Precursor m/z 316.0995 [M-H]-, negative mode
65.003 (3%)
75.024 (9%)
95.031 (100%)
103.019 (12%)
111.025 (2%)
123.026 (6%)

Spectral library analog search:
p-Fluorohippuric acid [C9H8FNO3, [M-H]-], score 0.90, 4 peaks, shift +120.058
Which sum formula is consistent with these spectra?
C17H16FNO4
Annotated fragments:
123.026 C7H4FO-; 103.019 C7H3O-; 95.031 C6H4F-; 75.024 C6H3-
Annotation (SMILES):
COC(=O)c1cc(C)cc(NC(=O)c2cc(F)ccc2OC)c1
Can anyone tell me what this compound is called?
methyl 3-(5-fluoro-2-methoxybenzamido)-5-methylbenzoate
MS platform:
Bruker timsTOF Pro 2
CE:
60 eV
CCS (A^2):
179.1
